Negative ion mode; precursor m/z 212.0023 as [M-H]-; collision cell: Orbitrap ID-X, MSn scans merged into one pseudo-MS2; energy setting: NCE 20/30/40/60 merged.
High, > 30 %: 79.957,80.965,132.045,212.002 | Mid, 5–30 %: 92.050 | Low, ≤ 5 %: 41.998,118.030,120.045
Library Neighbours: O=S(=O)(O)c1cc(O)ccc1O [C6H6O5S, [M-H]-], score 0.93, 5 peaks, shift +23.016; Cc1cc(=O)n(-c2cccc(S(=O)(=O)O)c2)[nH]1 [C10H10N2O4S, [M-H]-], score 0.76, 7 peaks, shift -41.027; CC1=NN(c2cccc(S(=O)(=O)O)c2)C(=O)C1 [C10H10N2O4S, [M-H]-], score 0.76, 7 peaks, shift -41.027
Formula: C8H7NO4S
Precursor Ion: C8H6NO4S-
Fragments: 132.045 C8H6NO-, 80.965 HO3S-, 79.957 O3S-
Class: Organic acids and derivatives > Organic sulfuric acids and derivatives
Np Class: Alkaloids; Tryptophan alkaloids
Name: Indoxyl sulfate
Smiles: O=S(=O)(O)Oc1c[nH]c2ccccc12
Reported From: Persicaria tinctoria, Isatis tinctoria, Calanthe triplicata, Calanthe discolor
